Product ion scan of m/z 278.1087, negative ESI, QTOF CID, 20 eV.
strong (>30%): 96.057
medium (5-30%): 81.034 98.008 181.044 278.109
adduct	[M-H]-
formula	C12H17N5OS
fragments	181.044 C8H9N2OS-; 98.008 C4H4NS-; 96.057 C4H6N3-
groups	urea; pyrazole; thiazole
smiles	CCC(NC(=O)Nc1ccnn1C)c1nc(C)cs1
